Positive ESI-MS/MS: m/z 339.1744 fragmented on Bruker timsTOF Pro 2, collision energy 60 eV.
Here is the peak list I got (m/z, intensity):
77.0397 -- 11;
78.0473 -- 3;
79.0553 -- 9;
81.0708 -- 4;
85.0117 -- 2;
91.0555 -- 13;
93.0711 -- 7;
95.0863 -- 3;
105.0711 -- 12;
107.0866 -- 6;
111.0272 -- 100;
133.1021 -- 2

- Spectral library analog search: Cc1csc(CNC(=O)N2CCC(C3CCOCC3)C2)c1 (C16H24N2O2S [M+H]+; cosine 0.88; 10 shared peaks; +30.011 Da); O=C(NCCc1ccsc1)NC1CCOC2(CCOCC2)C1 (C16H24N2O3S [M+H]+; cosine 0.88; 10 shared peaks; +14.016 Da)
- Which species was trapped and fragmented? [M+H]+
- Monoisotopic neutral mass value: 338.1664
- Which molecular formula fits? C17H26N2O3S
- Formula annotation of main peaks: 111.0272 C6H7S+, 105.0711 C8H9+, 91.0555 C7H7+, 79.0553 C6H7+, 77.0397 C6H5+
- Fragment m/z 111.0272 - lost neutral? C11H20N2O3
- What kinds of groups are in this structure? alcohol, urea, thiophene
- Suggested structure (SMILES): Cc1cscc1CNC(=O)NCC1CCC2(CCOCC2)C1O
